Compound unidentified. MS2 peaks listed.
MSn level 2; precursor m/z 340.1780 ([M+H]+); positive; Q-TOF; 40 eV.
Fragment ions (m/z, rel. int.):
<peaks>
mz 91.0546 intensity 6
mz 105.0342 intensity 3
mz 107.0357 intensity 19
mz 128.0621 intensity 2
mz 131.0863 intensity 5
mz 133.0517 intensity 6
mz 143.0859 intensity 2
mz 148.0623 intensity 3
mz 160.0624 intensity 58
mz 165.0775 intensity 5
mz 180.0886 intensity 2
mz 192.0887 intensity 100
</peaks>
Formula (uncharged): C18H21N5O2
Compound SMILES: COCc1cc(NCC2CCOC2c2ccccc2)n2ncnc2n1
